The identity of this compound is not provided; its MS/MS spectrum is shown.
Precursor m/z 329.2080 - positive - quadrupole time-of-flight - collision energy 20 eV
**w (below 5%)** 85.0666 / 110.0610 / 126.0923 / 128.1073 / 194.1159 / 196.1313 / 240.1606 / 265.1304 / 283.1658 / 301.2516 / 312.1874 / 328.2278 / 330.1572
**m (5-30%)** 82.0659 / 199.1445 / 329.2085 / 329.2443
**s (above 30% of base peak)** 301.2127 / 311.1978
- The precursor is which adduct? [M+H]+
- What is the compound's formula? C17H24N6O
- Write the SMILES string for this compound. c1ccc(Cn2cc(NC(=O)N3CCC(N(C)C)CC3)cn2)nc1
